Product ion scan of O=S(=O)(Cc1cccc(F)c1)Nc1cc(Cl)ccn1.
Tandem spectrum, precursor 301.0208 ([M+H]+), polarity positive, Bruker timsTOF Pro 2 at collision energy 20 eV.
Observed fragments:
mz,intensity,formula
109.0451,999,C7H6F+
174.9727,68,C5H4ClN2OS+
237.0591,314,
301.0209,72,C12H11ClFN2O2S+
